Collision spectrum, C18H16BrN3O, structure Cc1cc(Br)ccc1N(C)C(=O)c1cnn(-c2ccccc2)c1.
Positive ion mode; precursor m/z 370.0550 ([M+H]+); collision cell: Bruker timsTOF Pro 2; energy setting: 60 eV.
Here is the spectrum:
Ion m/z = 77.040 89.039 104.050 115.055 116.050 118.066 119.073 143.061 144.045 145.042 171.056 197.993
I = 16 14 12 9 47 18 12 12 18 10 100 22
CCS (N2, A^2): 177.0
